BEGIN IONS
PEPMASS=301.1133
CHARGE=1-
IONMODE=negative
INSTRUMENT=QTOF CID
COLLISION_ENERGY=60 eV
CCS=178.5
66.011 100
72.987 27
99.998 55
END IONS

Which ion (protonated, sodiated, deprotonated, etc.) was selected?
[M-H]-
Q: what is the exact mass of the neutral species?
302.1201
Exercise: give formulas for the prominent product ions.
99.998 C2H2N3S-
Suggest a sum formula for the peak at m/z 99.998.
C2H2N3S-
What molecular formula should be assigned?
C15H18N4OS
How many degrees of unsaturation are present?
9
Which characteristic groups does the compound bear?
urea, benzene ring
Resolved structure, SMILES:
O=C(Nc1nncs1)NC(c1ccccc1)C1CCCC1
